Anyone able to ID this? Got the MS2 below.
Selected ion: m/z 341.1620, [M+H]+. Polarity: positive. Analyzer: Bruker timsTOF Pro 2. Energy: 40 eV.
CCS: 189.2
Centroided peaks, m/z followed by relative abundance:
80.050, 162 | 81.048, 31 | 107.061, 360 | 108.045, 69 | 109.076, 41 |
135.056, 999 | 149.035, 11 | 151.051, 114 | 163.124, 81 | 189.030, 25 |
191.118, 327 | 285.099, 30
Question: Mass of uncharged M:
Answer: 340.1535
Question: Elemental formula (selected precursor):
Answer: C18H21N4O3+
Question: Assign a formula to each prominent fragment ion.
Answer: 191.118 C11H15N2O+; 163.124 C10H15N2+; 151.051 C7H7N2O2+; 135.056 C7H7N2O+; 109.076 C6H9N2+; 108.045 C6H6NO+; 107.061 C6H7N2+
Question: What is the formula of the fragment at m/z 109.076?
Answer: C6H9N2+
Question: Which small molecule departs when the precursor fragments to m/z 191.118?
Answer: C7H6N2O2
Question: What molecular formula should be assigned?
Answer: C18H20N4O3
Question: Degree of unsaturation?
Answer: 11
Question: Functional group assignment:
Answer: amide, benzene ring, pyrazole
Question: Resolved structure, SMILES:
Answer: O=C(Nc1ccc2oc(=O)[nH]c2c1)c1cnn(CC(C)C)c1C1CC1
